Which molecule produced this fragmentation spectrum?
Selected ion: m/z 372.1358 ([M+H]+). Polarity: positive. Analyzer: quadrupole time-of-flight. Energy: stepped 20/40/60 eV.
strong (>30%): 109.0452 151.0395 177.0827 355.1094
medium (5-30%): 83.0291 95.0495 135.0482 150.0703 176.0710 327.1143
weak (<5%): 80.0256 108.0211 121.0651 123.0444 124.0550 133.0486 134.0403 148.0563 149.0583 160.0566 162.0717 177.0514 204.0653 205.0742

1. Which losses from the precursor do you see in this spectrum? H3N (ammonia) to 355.1094
2. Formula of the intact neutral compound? C19H18FN3O4
3. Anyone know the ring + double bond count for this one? 12
4. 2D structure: COc1ccc(C(N)=O)c(OC(C)c2nc(Cc3ccc(F)cc3)no2)c1
5. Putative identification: 2-(1-{3-[(4-fluorophenyl)methyl]-1,2,4-oxadiazol-5-yl}ethoxy)-4-methoxybenzamide
